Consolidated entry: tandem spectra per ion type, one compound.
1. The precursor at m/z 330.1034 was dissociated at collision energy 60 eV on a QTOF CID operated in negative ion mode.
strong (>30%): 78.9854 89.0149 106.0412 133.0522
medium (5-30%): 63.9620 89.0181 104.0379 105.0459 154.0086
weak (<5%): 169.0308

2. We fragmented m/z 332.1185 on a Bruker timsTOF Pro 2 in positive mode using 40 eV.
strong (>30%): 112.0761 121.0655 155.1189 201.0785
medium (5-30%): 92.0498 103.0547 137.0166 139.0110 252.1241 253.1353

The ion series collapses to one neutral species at 331.1107 from 330.1034 as [M-H]-; 331.1112 from 332.1185 as [M+H]+.
1. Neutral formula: C15H17N5O2S
2. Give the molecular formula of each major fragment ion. from the [M+H]+ precursor, 252.1241 C14H14N5+; 103.0547 C8H7+
3. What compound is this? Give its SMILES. Cc1cc(CNc2ccc3nnc(C)n3n2)ccc1S(C)(=O)=O
